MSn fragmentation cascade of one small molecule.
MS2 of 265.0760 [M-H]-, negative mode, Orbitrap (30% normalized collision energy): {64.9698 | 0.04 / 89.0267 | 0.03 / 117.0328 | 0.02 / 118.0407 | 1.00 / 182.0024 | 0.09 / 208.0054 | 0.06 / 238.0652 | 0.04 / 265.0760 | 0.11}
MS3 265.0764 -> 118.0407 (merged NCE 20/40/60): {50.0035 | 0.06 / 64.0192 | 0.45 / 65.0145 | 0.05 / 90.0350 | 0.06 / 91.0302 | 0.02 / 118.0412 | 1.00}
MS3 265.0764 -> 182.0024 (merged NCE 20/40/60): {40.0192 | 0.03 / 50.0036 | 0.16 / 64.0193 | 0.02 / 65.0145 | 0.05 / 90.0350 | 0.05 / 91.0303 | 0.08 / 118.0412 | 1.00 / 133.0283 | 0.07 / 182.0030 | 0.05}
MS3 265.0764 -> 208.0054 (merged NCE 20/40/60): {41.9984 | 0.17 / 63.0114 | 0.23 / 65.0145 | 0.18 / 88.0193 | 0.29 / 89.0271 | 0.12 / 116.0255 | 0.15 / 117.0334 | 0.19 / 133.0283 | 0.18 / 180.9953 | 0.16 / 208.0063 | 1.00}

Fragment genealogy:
C11H13N4O2S- -(C5H9NO2S)-> C6H4N3-
C11H13N4O2S- -(C5H9N)-> C6H4N3O2S-
C11H13N4O2S- -(C4H9)-> C7H4N4O2S-
Formula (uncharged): C11H14N4O2S. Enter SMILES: CCC1CC1NS(=O)(=O)c1cnn2ncccc12.
